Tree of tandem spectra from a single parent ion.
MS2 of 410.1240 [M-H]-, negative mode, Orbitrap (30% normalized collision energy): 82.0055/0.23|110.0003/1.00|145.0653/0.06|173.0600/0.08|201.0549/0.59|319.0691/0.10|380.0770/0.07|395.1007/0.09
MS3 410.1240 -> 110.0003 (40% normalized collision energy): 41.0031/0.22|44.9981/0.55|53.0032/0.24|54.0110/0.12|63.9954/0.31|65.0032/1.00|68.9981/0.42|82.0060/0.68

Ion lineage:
C22H20NO7- -(C17H18NO4)-> C5H2O3-
Identify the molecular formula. C22H21NO7. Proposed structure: O(C)c1cc(NC(=O)c2cc(=O)c(OCc3ccccc3)co2)cc(OC)c1OC.
